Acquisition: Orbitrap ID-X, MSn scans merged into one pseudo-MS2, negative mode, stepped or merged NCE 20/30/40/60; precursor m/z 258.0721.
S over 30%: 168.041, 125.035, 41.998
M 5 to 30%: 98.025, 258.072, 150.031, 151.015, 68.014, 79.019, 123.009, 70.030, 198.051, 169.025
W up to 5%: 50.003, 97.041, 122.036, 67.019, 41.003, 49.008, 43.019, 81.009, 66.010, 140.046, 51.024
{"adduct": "[M-H]-", "formula": "C9H13N3O6", "diagnostic_ions": "41.998 = cyanate", "rdbe": "5", "class": "3-ribofuranosylpyrazoles", "groups": "amide; alcohol; pyrazole", "smiles": "NC(=O)c1n[nH]c(C2OC(CO)C(O)C2O)c1O", "name": "Pyrazofurin", "reported_from": "Streptomyces candidus, Streptomyces sparsogenes"}
